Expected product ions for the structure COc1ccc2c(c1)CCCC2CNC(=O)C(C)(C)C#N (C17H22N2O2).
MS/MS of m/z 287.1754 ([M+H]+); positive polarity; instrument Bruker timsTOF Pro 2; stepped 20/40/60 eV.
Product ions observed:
91.055, 5 <C7H7+>
103.055, 5 <C8H7+>
105.070, 3 <C8H9+>
115.055, 3 <C9H7+>
117.070, 5 <C9H9+>
121.065, 8 <C8H9O+>
128.063, 4 <C10H8+>
129.070, 3 <C10H9+>
131.050, 7 <C9H7O+>
145.066, 9 <C10H9O+>
146.073, 10 <C10H10O+>
147.081, 6 <C10H11O+>
159.081, 3 <C11H11O+>
160.089, 14 <C11H12O+>
175.113, 100 <C12H15O+>
